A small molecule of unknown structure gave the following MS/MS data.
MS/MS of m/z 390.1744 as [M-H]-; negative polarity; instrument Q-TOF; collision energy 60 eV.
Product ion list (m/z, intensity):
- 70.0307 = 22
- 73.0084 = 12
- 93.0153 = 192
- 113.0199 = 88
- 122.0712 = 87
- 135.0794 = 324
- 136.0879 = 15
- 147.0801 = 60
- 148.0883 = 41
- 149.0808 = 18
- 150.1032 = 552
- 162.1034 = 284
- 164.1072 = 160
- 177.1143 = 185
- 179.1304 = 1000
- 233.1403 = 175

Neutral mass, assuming [M-H]-: 390.1744 + 1.0073 = 391.1817 Da.
Accurate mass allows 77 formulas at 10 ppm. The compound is C19H23F2N5O2 (-0.8 ppm, 10 rings plus double bonds).
Fragment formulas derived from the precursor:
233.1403 C12H17N4O-, loss of C7H5F2NO
179.1304 C9H15N4-, loss of C10H7F2NO2
177.1143 C9H13N4-, loss of C10H9F2NO2
162.1034 C9H12N3-, loss of C10H10F2N2O2
150.1032 C8H12N3-, loss of C11H10F2N2O2
122.0712 C6H8N3-, loss of C13H14F2N2O2
113.0199 C6H3F2-, loss of C13H19N5O2
Substructure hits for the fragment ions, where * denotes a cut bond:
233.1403 *CCC(=O)N1CCC(c2n[nH]c(CC)n2)CC1
179.1304 *N1CCC(c2n[nH]c(CC)n2)CC1
177.1143 *N1CCC(c2n[nH]c(CC)n2)CC1
162.1034 *CCC(CC*)c1n[nH]c(CC)n1
Structure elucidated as c1(F)ccc(C(=O)NCCC(=O)N2CCC(c3n[nH]c(CC)n3)CC2)c(F)c1; its formula is C19H23F2N5O2.
